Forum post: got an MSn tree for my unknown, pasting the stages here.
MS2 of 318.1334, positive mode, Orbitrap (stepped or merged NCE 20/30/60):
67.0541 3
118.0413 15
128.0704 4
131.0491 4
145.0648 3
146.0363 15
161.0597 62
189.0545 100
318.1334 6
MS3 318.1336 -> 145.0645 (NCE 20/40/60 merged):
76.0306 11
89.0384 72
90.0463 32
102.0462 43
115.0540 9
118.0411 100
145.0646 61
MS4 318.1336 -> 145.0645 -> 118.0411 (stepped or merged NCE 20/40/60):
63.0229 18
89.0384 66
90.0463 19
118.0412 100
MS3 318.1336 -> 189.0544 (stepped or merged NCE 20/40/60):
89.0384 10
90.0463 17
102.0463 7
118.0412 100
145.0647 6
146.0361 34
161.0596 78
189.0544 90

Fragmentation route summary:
C17H20NO5+ -(C7H11NO4)-> C10H9O+ -(C2H3)-> C8H6O+
C17H20NO5+ -(C6H11NO2)-> C11H9O3+
Question: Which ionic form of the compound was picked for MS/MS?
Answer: [M+H]+
Question: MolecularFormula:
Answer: C17H19NO5
Question: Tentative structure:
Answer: COc1ccc2c(c1)C=C(C(=O)N1CCC(C(=O)O)CC1)CO2
